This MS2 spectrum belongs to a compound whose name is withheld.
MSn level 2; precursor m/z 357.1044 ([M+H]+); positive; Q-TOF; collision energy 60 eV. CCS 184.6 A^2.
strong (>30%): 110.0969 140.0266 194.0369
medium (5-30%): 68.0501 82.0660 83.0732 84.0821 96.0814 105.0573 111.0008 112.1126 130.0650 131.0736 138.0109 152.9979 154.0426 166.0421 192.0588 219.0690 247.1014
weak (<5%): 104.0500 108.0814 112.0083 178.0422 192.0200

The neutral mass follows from [M+H]+ as 357.1044 - 1.0073 = 356.0971 Da.
Of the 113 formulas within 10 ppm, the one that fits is C16H21ClN2O3S (+2.8 ppm, RDBE 7).
Candidate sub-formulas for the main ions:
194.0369 C10H9ClNO+, loss of C6H13NO2S
140.0266 C7H7ClN+, loss of C9H15NO3S
138.0109 C7H5ClN+, loss of C9H17NO3S
110.0969 C7H12N+, loss of C9H10ClNO3S
96.0814 C6H10N+, loss of C10H12ClNO3S
Product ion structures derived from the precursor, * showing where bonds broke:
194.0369 *C1CCN(c2cccc(Cl)c2)C1=O
140.0266 *CN(*)c1cccc(Cl)c1
138.0109 *CN(*)c1cccc(Cl)c1
Assigned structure c1c(Cl)cccc1N1CCC(N2CCCC(S(C)(=O)=O)C2)C1=O; molecular formula C16H21ClN2O3S.
